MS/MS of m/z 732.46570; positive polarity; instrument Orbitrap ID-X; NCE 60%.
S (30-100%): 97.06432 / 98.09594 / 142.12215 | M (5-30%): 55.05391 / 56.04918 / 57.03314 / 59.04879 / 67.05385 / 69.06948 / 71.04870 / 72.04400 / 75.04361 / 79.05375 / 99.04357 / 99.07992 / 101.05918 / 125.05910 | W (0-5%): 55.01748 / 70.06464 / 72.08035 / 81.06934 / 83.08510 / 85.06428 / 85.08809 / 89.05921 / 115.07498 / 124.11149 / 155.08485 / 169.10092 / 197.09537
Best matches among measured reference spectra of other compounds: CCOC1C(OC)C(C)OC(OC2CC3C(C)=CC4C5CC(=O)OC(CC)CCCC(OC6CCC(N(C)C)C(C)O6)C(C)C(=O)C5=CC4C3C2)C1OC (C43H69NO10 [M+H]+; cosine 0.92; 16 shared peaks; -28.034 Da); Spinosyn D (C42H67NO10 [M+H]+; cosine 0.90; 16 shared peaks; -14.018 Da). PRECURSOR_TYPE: [M+H]+. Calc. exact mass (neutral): 731.4608. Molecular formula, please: C41H65NO10. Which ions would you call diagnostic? 69.06948 = prenyl cation. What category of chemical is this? Organic oxygen compounds / Organooxygen compounds. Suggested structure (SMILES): CCC1CCCC(OC2CCC(N(C)C)C(C)O2)C(C)C(=O)C2=CC3C(C=CC4CC(OC5OC(C)C(OC)C(OC)C5OC)CC43)C2CC(=O)O1. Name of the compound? Spinosyn A.
